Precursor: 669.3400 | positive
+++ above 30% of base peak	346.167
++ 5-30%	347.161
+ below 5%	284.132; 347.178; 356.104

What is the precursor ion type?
[2M+Na]+
So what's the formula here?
C18H21N5O
Precursor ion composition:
C36H42N10NaO2+
Q: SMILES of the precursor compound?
CC(C)C1CCCN1C(=O)c1ccc(-n2ncc(C#N)c2N)cc1
Instrument:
Bruker timsTOF Pro 2
CE:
stepped 20/40/60 eV
CCS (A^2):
271.5
